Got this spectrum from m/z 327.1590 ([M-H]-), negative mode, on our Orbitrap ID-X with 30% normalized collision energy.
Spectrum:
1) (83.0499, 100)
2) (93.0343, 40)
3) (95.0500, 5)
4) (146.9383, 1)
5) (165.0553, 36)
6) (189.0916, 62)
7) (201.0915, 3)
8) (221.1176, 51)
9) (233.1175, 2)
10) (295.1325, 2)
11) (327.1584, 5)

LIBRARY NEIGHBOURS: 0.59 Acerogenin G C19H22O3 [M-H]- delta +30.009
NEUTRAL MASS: 328.1675
CANDIDATE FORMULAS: C21H25FS (+0.5 ppm), C14H29ClO6 (+3.1 ppm), C20H24O4 (-3.6 ppm); 20 CHNOPSFCl formulas within 5 ppm
FORMULA: C20H24O4
FRAGMENTS: 221.1176 C13H17O3-, 189.0916 C12H13O2-, 95.0500 C6H7O-, 93.0343 C6H5O-, 83.0499 C5H7O-
CLASS: Diarylheptanoids / Linear diarylheptanoids
SMILES: COC(CCc1ccc(O)cc1)CC(=O)CCc1ccc(O)cc1
NAME: 1,7-Bis(4-hydroxyphenyl)-5-methoxy-3-heptanone
